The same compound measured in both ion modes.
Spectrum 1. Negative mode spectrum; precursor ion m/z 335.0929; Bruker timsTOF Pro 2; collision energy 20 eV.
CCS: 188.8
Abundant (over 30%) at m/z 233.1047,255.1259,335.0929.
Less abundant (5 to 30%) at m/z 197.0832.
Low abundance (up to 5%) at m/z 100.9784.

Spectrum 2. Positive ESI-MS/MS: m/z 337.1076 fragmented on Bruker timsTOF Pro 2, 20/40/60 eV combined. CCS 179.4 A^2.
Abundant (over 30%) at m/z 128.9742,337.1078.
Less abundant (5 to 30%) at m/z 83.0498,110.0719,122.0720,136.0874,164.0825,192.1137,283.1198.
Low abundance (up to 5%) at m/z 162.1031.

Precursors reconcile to 336.1002 from 335.0929 as [M-H]-; 336.1003 from 337.1076 as [M+H]+.
- Based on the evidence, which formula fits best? C15H17ClN4O3
- Which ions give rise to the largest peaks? from the [M-H]- precursor, 255.1259 C14H15N4O-; 233.1047 C11H13N4O2-; 197.0832 C11H9N4-
- Structure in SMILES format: Cc1nccc(NC2COCCC2NC(=O)c2ccoc2Cl)n1
- Library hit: 2-chloro-N-[(3S,4S)-3-[(2-methylpyrimidin-4-yl)amino]oxan-4-yl]furan-3-carboxamide
